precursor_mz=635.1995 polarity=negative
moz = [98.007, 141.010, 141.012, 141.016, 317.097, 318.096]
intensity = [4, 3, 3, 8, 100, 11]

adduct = [2M-H]-
neutral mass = 318.1038
formula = C16H18N2O3S
fragments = 317.097 C16H17N2O3S-, 98.007 C4H4NS-
smiles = Cc1ccc(CC(CNC(=O)c2scnc2C)C(=O)O)cc1
instrument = Bruker timsTOF Pro 2
collision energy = 20/40/60 eV combined
ccs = 245.9
